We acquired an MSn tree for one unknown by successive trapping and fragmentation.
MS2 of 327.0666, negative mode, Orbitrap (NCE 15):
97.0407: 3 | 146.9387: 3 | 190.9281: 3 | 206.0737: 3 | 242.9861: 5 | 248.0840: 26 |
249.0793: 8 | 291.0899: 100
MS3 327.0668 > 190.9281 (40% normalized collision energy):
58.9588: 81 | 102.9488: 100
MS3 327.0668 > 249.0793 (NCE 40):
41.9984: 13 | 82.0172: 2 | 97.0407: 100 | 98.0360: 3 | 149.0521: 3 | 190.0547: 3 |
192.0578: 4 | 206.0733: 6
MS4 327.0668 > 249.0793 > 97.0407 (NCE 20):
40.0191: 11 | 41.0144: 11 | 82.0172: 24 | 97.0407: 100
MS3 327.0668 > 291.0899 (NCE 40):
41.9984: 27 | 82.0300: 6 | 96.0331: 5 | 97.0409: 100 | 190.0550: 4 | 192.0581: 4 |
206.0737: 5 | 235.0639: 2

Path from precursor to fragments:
C13H13ClFN4O3- -(C2H3ClO)-> C11H10FN4O2- -(C7H5FN2O)-> C4H5N2O-
C13H13ClFN4O3- -(ClH)-> C13H12FN4O3-
Question: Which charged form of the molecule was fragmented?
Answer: [M+Cl]-
Question: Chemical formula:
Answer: C13H13FN4O3
Question: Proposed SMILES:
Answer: Cc1cc(NC(=O)CNc2ccc(F)c(C(N)=O)c2)no1
Question: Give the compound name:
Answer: 2-fluoro-5-({[(5-methyl-1,2-oxazol-3-yl)carbamoyl]methyl}amino)benzamide
